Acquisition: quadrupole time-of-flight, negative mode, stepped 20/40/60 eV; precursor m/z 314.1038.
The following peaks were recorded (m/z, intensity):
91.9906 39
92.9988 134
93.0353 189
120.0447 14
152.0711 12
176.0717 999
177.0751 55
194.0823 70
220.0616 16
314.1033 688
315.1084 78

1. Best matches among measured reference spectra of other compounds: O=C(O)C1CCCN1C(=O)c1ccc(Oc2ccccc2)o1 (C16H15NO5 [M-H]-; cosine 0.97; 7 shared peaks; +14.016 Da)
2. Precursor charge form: [M-H]-
3. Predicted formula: C17H17NO5
4. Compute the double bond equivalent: 10
5. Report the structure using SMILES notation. c1ccccc1Oc1ccc(C(=O)N2CCCCC2C(=O)O)o1
